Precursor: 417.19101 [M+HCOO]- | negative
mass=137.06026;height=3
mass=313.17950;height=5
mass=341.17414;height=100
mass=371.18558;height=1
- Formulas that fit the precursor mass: C23H29FOS (+1.3 ppm), C22H28O5 (-2.3 ppm), C11H30ClN8O2P (+2.7 ppm), C16H33ClO7 (+3.6 ppm), C15H34ClN2O4P (-4.5 ppm); 34 CHNOPSFCl formulas within 5 ppm
- Formula: C22H28O5
- Parent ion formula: C23H29O7-
- Degrees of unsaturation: 9
- Class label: Lipids and lipid-like molecules > Steroids and steroid derivatives > Hydroxysteroids
- What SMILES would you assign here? C12C(=O)CC3(C)C(CC(C)C3(O)C(=O)CO)C1CCC1=CC(=O)C=CC12C
- Putative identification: meprednisone
- Instrument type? Orbitrap ID-X
- CE: NCE 15%
